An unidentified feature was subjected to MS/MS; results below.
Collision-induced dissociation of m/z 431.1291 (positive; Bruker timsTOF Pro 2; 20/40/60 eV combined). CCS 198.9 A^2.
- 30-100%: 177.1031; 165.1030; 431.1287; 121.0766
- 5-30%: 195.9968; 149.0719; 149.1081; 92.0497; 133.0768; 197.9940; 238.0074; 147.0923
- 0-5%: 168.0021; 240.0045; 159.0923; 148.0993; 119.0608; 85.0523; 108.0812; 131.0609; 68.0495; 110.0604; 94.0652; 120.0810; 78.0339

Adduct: [M+H]+
Precursor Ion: C21H21ClFN4O3+
Formula: C21H20ClFN4O3
Rdbe: 13
Smiles: Cc1onc(-c2c(F)cccc2Cl)c1C(=O)NCc1cccnc1N1CCOCC1
